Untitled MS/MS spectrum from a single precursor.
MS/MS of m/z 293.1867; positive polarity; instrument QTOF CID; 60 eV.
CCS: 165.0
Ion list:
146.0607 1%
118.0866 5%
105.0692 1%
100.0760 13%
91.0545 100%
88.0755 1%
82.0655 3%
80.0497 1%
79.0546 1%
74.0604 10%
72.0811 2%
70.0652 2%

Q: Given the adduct [M+H]+, what is the neutral mass? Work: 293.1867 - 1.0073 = 292.1794 Da.
Q: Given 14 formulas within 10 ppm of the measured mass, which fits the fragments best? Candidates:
C9H24N8OS +0.2 ppm, 27%
C16H24N2O3 +2.5 ppm, 100%
C14H21FN6 -6.0 ppm, 96%
C10H25N6O2P +6.0 ppm, 27%
C9H21FN8O2 +7.8 ppm, 28%
m/z 118.0866 fits C5H12NO2+ from C16H24N2O3 but has no sub-formula in C14H21FN6.
With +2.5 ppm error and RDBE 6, C16H24N2O3 fits the fragments better than the alternatives.
Annotated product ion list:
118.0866 C5H12NO2+, loss of C11H13NO
100.0760 C5H10NO+, loss of C11H15NO2; methylene-morpholinium
91.0545 C7H7+, loss of C9H18N2O3; benzyl/tropylium
82.0655 C5H8N+, loss of C11H17NO3
74.0604 C3H8NO+, loss of C13H17NO2
Possible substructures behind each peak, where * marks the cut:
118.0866 *N1CCOC(CO)C1
91.0545 *C(*)c1ccccc1
Assigned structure CCC(CNC(=O)N1CCOC(CO)C1)c1ccccc1; molecular formula C16H24N2O3.
